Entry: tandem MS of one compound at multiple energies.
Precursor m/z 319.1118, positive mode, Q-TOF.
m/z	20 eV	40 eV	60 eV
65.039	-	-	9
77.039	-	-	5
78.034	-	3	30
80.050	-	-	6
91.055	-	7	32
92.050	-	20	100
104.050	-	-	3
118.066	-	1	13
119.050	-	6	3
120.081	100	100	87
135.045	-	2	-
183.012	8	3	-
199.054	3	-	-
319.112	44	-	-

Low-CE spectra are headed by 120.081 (C8H10N+); high-CE spectra are headed by 92.050 (C6H6N+).
Q: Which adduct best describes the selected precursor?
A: [M+H]+
Q: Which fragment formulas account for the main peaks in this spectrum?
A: 120.081 C8H10N+; 118.066 C8H8N+; 92.050 C6H6N+; 91.055 C7H7+; 78.034 C5H4N+
Q: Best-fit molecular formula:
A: C16H18N2O3S
Q: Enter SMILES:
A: CCC(NS(=O)(=O)c1cccc2c1OCC2)c1ccccn1
Q: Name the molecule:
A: N-[(1R)-1-(pyridin-2-yl)propyl]-2,3-dihydro-1-benzofuran-7-sulfonamide
